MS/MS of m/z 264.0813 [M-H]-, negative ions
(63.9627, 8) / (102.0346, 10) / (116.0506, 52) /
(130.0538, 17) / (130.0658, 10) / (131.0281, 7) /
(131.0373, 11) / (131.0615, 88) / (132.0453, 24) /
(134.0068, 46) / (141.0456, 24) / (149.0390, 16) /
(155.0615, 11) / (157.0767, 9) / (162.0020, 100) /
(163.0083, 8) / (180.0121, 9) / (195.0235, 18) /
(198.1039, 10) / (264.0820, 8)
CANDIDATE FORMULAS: C12H15N3O2S (+0.3 ppm), C9H16FN3O3S (-4.0 ppm), C9H14ClF2N5 (-7.6 ppm); 23 CHNOPSFCl formulas within 10 ppm
FORMULA: C12H15N3O2S
FRAGMENTS: 162.0020 C8H4NOS-, 134.0068 C7H4NS-, 116.0506 C8H6N-
SMILES: Cc1ccc(C#N)cc1S(=O)(=O)NC1CCNC1
INSTRUMENT: Bruker timsTOF Pro 2
COLLISION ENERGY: 40 eV
CCS: 158.1
